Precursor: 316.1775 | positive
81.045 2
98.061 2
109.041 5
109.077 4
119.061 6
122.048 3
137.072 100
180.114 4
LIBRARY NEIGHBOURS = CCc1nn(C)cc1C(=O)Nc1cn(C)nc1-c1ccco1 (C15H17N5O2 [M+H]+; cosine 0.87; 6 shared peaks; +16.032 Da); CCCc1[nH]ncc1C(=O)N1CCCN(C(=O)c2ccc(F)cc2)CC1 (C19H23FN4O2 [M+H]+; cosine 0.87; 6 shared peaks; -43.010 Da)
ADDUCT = [M+H]+
NEUTRAL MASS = 315.1695
FORMULA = C16H21N5O2
FRAGMENTS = 137.072 C7H9N2O+, 119.061 C7H7N2+, 109.041 C5H5N2O+
SMILES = CC(C)c1[nH]ncc1C(=O)N1CCC(c2nc(C3CC3)no2)C1
INSTRUMENT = Bruker timsTOF Pro 2
COLLISION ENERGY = 40 eV
CCS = 174.5
